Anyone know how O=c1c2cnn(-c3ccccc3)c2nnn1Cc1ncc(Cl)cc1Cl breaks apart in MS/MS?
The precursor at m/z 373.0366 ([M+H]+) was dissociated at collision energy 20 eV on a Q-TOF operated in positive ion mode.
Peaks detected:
159.9719 (59, C6H4Cl2N+), 169.0402 (22), 171.0556 (100), 174.9825 (3), 198.0666 (3), 199.0630 (2), 241.9885 (3), 275.0146 (2), 293.0355 (4), 302.0251 (7), 318.0204 (4), 328.0058 (3), 345.0309 (2), 373.0371 (53, C16H11Cl2N6O+)
Collision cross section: 183.8
